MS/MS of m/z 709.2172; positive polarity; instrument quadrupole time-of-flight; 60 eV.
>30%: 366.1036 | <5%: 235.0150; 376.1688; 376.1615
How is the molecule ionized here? [2M+Na]+
What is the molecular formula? C18H15F2N3O2
